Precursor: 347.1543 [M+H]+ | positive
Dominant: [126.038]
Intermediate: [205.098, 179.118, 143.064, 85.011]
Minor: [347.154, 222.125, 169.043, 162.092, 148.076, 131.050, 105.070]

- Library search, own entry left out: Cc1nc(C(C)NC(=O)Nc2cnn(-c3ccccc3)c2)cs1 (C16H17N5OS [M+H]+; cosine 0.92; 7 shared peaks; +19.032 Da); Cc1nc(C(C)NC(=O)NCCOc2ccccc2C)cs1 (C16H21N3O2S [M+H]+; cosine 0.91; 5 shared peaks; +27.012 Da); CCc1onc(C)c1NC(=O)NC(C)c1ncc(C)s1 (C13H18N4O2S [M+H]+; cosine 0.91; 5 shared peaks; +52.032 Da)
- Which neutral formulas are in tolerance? C17H22N4O2S (+2.0 ppm), C16H24ClFN2O3 (+3.1 ppm), C13H22N4O7 (-5.3 ppm), C14H26N4O2S2 (-7.8 ppm), C15H21F3N4S (+9.0 ppm); 69 CHNOPSFCl formulas within 10 ppm
- Which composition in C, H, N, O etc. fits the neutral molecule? C17H22N4O2S
- Which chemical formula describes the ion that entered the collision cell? C17H23N4O2S+
- Exercise: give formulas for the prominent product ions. 205.098 C11H13N2O2+; 143.064 C6H11N2S+; 126.038 C6H8NS+
- Inferred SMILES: CNC(=O)c1cccc(CCNC(=O)NC(C)c2csc(C)n2)c1
- MS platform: Bruker timsTOF Pro 2
- Which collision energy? stepped 20/40/60 eV
- CCS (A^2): 173.3
